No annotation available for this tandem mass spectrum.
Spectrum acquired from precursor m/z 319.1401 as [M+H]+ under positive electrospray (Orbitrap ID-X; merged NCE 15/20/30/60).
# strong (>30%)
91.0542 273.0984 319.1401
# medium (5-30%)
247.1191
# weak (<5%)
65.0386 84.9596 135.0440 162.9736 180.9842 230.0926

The [M+H]+ assignment implies a neutral mass of 319.1401 - 1.0073 = 318.1328 Da.
Formula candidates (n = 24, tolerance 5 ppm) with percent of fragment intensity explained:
C15H18N4O4 +0.1 ppm, 97%
C10H19ClN8O2 +2.7 ppm, 97%
C9H19N8O3P +3.3 ppm, 97%
Tie-break: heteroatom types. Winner C15H18N4O4 (+0.1 ppm, RDBE 9); runner-up C10H19ClN8O2 needs more element kinds.
What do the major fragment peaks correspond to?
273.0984 C13H13N4O3+, loss of ethanol (C2H6O)
247.1191 C12H15N4O2+, loss of C3H4O2
91.0542 C7H7+, loss of C8H12N4O4; benzyl/tropylium
Compound: CCOC(=O)N(C)c1c(N)n(Cc2ccccc2)c(=O)[nH]c1=O; Formula: C15H18N4O4
